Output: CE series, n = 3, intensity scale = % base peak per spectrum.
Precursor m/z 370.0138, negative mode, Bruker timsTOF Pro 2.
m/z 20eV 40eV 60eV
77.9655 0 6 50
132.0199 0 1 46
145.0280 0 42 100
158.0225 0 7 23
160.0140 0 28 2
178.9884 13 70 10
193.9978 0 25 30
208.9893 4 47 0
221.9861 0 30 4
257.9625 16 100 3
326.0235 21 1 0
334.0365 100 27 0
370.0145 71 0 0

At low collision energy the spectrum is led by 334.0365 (C13H11F3NO4S-); at high energy, 145.0280 (C7H4F3-) takes over.
Which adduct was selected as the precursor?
[M-H]-
For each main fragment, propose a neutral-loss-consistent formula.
334.0365 C13H11F3NO4S-; 326.0235 C12H12ClF3NO2S-; 208.9893 C7H4F3O2S-; 178.9884 C7H3ClF3-; 145.0280 C7H4F3-; 77.9655 NO2S-
From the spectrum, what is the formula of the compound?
C13H13ClF3NO4S
Name:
1-[2-chloro-5-(trifluoromethyl)benzenesulfonyl]piperidine-4-carboxylic acid
Suggested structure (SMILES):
Clc1ccc(C(F)(F)F)cc1S(=O)(=O)N1CCC(C(=O)O)CC1
